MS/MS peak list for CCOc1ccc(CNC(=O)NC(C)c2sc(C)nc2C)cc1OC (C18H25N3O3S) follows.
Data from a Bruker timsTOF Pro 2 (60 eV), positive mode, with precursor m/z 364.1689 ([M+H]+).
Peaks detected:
73.011 7
82.065 3
93.034 3 C6H5O+
94.042 6
99.027 8
110.038 2
113.030 14 C5H7NS+
114.038 62 C5H8NS+
122.037 9
123.092 4
126.038 6 C6H8NS+
137.060 33 C8H9O2+
138.055 4
139.033 32 C6H7N2S+
140.050 100 C10H6N+
141.059 36
168.036 9 C7H8N2OS+
183.059 58 C8H11N2OS+
